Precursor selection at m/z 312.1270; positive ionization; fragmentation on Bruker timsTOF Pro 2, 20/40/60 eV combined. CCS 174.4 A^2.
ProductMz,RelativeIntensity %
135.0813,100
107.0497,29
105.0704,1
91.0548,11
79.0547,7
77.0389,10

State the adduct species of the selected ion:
[M+H]+
Monoisotopic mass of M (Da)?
311.1191
Formula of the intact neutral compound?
C15H21NO4S
Assign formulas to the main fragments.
135.0813 C9H11O+, 107.0497 C7H7O+, 91.0548 C7H7+, 79.0547 C6H7+, 77.0389 C6H5+
Product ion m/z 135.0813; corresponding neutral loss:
C6H11NO3S
Enter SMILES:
CCOc1cccc(CNC(=O)C2CCCCS2(=O)=O)c1
